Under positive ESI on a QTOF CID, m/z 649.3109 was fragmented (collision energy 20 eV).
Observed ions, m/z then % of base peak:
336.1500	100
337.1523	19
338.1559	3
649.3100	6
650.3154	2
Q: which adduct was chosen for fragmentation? [2M+Na]+. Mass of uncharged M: 313.1602. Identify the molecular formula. C15H21F2N3O2.
